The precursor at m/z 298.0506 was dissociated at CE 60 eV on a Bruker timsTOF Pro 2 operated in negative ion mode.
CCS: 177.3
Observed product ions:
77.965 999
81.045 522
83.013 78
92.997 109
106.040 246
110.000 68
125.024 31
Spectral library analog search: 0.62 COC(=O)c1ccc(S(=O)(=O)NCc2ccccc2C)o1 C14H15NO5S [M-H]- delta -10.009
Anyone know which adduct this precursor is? [M-H]-
Formula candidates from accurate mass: C9H7F2N7O3 (+0.1 ppm), C6H12Cl2FN9 (+0.7 ppm), C11H13N3O5S (+1.0 ppm), C16H10FNO4 (-5.0 ppm); 55 CHNOPSFCl formulas within 10 ppm
Elemental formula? C11H13N3O5S
For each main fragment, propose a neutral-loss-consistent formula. 125.024 C6H5O3-, 92.997 C5HO2-, 83.013 C4H3O2-, 81.045 C4H5N2-, 77.965 NO2S-
Structure, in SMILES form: COC(=O)c1ccc(S(=O)(=O)NCc2c[nH]nc2C)o1
